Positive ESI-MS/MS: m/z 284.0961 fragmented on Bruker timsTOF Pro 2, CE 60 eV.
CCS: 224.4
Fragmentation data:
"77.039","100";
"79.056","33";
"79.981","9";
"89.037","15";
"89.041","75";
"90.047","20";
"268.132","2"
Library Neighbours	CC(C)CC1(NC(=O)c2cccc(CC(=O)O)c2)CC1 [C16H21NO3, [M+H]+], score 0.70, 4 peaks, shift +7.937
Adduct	[M+H]+
Formula	C13H17NO4S
Precursor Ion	C13H18NO4S+
Fragments	89.037 C7H5+, 79.981 H2NO2S+, 79.056 C6H7+, 77.039 C6H5+
Smiles	C=CCC(C)NS(=O)(=O)c1cccc(CC(=O)O)c1
